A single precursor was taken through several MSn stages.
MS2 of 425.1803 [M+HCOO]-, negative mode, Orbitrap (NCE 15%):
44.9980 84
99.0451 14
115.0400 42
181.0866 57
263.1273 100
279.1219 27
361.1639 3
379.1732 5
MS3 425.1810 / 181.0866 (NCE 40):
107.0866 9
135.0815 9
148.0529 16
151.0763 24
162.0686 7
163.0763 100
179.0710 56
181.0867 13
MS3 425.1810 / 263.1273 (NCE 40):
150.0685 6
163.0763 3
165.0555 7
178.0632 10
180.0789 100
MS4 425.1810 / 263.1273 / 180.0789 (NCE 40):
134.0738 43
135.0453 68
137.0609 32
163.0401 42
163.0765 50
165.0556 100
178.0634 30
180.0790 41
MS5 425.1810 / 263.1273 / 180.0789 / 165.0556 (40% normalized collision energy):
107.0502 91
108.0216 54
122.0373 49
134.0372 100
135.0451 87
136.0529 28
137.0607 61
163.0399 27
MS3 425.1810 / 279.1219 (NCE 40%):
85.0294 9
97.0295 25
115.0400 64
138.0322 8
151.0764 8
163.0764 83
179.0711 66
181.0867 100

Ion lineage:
C21H29O9-, minus C11H16O6 gives C10H13O3-
C21H29O9-, minus C6H10O5 gives C15H19O4-, minus C5H7O gives C10H12O3-, minus CH3 gives C9H9O3-
C21H29O9-, minus C6H10O4 gives C15H19O5-
1. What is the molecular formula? C20H28O7
2. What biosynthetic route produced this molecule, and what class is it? Terpenoids / Sesquiterpenoids / Germacrane sesquiterpenoids
3. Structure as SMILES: CC=C(C)C(=O)OC1C=C(CO)C(=O)C(OC(=O)C(C)=CCO)C1C(C)C
